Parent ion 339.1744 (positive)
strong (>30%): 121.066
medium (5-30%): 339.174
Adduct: [M+H]+
Neutral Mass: 338.1664
Candidate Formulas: C17H26N2O3S (+2.1 ppm), C14H25ClF2N4O (-4.1 ppm), C9H23ClN10O2 (-6.7 ppm), C17H29ClF2S (+7.3 ppm); 44 CHNOPSFCl formulas within 10 ppm
Formula: C17H26N2O3S
Diagnostic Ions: 121.066 = methoxybenzyl
Smiles: COc1ccc(CN2CCCN(S(=O)(=O)CC3CC3)CC2)cc1
Instrument: Bruker timsTOF Pro 2
Collision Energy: 20 eV
Ccs: 179.1
